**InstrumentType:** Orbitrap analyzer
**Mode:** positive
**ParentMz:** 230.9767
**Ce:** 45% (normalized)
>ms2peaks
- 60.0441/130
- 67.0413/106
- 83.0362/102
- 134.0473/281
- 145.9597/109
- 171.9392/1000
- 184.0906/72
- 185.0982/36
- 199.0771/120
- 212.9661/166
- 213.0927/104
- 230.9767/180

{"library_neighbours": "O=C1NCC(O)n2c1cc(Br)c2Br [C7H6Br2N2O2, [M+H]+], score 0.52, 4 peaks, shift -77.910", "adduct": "[M+H]+", "formula": "C7H7BrN2O2", "neutral_losses": "H2O (water) to 212.9661", "class": "Organic acids and derivatives / Carboxylic acids and derivatives", "name": "Mukanadin C", "smiles": "O=C1NCC(O)n2cc(Br)cc21", "reported_from": "Agelas nakamurai"}
